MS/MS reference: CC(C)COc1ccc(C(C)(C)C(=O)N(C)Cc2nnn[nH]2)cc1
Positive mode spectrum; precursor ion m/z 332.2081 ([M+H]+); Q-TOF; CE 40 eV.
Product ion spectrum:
95.049 3 C6H7O+
107.050 18 C7H7O+
135.081 100 C9H11O+
191.143 6 C13H19O+
